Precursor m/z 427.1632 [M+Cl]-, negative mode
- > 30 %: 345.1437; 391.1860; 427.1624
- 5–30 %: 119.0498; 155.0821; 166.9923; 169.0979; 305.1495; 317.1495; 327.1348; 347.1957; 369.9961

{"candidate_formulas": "C13H25FN8O5 (+1.5 ppm), C20H28N2O6 (-2.4 ppm), C16H30ClFN6S (+3.3 ppm); 44 CHNOPSFCl formulas within 5 ppm", "formula": "C20H28N2O6", "smiles": "CCOC(=O)C1OC1C(=O)NC(CC(C)C)C(=O)NCCc1ccc(O)cc1", "name": "JPM-OEt", "instrument": "Orbitrap ID-X, MSn scans merged into one pseudo-MS2", "collision_energy": "NCE 15/20/40/60 merged"}
